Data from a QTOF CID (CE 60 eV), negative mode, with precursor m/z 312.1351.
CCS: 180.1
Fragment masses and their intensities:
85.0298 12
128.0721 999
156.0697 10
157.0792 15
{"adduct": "[M-H]-", "neutral_mass": "313.1426", "formula": "C17H19N3O3", "fragments": "128.0721 C6H10NO2-", "name": "3-methyl-1-{2-[4-(1H-pyrazol-1-yl)phenyl]acetyl}pyrrolidine-3-carboxylic acid", "smiles": "CC1(C(=O)O)CCN(C(=O)Cc2ccc(-n3cccn3)cc2)C1"}
